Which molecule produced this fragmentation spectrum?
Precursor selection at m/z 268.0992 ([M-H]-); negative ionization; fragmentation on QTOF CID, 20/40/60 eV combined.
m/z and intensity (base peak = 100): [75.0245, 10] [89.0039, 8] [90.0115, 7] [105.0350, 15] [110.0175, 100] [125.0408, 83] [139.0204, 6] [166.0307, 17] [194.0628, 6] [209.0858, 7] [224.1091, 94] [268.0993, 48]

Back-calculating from [M-H]-, 268.0992 + 1.0073 yields a neutral mass of 269.1065 Da.
A 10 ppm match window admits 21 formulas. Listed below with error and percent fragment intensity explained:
C13H16FNO4 +0.5 ppm, 100%
C7H20N5O2PS -3.9 ppm, 91%
C7H17FN5O3P +4.4 ppm, 91%
C16H15NO3 +4.8 ppm, 100%
C10H16N5O2P +8.6 ppm, 98%
Both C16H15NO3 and C13H16FNO4 rationalize the MS/MS pattern to the same extent, and the correct formula is C13H16FNO4 (+0.5 ppm, RDBE 6).
The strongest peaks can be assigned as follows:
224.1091 C12H15FNO2-, loss of carbon dioxide (CO2)
209.0858 C11H12FNO2-, loss of C2H3O2
166.0307 C8H5FNO2-, loss of C5H10O2
139.0204 C7H4FO2-, loss of C6H11NO2
125.0408 C7H6FO-, loss of C6H9NO3
110.0175 C6H3FO-, loss of C7H12NO3
105.0350 C7H5O-, loss of C6H10FNO3
90.0115 C6H2O-, loss of C7H13FNO3
75.0245 C6H3-, loss of C7H12FNO4
Portions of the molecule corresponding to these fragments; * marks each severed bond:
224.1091 *C(NC(=O)c1ccc(OC)c(F)c1)C(C)C
166.0307 *NC(=O)c1ccc(OC)c(F)c1
139.0204 *Oc1ccc(C(*)=O)cc1F
125.0408 *c1ccc(OC)c(F)c1
With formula C13H16FNO4, the structure that explains the spectrum is COc1ccc(C(=O)NC(C(=O)O)C(C)C)cc1F.
